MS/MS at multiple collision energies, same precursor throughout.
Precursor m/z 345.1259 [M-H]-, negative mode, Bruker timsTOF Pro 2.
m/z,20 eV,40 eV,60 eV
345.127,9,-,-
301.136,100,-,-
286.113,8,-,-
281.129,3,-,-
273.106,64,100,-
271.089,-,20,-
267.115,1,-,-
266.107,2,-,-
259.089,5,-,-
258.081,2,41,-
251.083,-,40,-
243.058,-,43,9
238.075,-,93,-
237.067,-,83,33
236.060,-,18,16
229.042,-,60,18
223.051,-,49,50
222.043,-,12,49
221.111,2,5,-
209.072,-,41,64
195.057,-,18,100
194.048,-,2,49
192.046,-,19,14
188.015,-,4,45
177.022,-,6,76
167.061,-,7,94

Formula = C18H19FN2O4
Smiles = COc1cc(F)c(C=Cc2ncc(C(=O)O)c(C(C)C)n2)cc1OC
